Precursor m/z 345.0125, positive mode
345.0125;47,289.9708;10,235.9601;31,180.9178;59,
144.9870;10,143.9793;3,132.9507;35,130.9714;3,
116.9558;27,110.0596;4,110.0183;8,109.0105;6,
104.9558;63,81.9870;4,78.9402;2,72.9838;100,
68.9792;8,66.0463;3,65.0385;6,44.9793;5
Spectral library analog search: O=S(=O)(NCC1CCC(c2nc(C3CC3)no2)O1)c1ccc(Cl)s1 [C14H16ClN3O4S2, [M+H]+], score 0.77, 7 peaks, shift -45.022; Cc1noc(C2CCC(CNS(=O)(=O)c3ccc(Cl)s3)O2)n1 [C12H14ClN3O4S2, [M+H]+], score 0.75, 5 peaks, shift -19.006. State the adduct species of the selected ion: [M+H]+. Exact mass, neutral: 344.0056. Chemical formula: C13H13ClN2O3S2. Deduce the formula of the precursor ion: C13H14ClN2O3S2+. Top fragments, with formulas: 235.9601 C7H7ClNO2S2+, 180.9178 C4H2ClO2S2+, 116.9558 C4H2ClS+, 110.0596 C6H8NO+, 81.9870 C4H2S+. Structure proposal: Cc1cc(OC2CN(S(=O)(=O)c3ccc(Cl)s3)C2)ccn1. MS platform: Orbitrap ID-X, MSn scans merged into one pseudo-MS2. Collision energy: merged NCE 20/30/40/60.
